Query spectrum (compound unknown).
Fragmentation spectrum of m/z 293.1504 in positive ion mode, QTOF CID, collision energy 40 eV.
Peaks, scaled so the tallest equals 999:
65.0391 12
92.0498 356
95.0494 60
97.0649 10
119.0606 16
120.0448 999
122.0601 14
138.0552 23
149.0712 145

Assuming [M+H]+, subtracting the adduct gives 293.1504 - 1.0073 = 292.1431 Da for the neutral.
formula_candidates=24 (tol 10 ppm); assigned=C15H20N2O4; error=+2.8 ppm; rdbe=7
Annotated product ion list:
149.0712 C8H9N2O+, loss of C7H12O3
120.0448 C7H6NO+, loss of C8H15NO3
95.0494 C6H7O+, loss of C9H14N2O3
92.0498 C6H6N+, loss of C9H15NO4
Give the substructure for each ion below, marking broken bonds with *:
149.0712 *CNC(=O)c1cnccc1C
120.0448 *C(=O)c1cnccc1C
95.0494 *C(*)C1CCOCC1
92.0498 *c1cnccc1C
Assigned: 3-[(4-methylpyridin-3-yl)formamido]-2-(oxan-4-yl)propanoic acid / C15H20N2O4 / Cc1ccncc1C(=O)NCC(C(=O)O)C1CCOCC1
